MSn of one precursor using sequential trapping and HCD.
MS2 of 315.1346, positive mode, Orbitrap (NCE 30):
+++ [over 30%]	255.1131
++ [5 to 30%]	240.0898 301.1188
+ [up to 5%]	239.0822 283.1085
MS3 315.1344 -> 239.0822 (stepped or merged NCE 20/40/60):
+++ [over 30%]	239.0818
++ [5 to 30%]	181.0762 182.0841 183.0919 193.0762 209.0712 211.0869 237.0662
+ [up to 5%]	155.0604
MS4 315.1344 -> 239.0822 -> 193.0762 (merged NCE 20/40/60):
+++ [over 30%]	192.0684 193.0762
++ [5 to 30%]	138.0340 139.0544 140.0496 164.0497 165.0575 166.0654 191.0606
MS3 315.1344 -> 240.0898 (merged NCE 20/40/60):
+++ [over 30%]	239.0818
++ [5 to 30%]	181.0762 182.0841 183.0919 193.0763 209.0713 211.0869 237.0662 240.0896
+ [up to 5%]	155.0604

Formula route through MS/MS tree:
C17H19N2O4+ -(C3H8O2)-> C14H11N2O2+ -(CH2O2)-> C13H9N2+
C17H19N2O4+ -(C3H7O2)-> C14H12N2O2+
Adduct:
[M+H]+
Top-ranked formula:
C17H18N2O4
Structure, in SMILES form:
CCc1c(C(=O)OC)ncc2[nH]c3cc(OC)c(OC)cc3c12
Identify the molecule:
DMCM
